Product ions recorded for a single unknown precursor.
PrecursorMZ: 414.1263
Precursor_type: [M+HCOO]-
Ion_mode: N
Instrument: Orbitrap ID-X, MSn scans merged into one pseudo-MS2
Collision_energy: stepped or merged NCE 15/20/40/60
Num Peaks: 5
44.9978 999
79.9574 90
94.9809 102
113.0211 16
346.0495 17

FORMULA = C15H20FN5O3S
SMILES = CC(O)c1nnc(N2CCN(S(=O)(=O)c3ccc(F)cc3)CC2)n1C
